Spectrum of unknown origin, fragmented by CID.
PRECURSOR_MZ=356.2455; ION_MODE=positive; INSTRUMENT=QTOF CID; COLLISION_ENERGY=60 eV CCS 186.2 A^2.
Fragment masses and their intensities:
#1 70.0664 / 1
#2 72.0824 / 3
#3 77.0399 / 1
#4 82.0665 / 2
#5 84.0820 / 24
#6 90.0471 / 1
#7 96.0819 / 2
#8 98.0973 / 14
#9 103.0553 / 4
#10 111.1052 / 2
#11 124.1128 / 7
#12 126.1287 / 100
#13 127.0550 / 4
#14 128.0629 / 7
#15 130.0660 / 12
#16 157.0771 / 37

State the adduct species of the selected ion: [M+H]+. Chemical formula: C20H29N5O. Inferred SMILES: C(CC)N1CCC(N(C)C(=O)NCc2ccc(-n3cccn3)cc2)CC1.
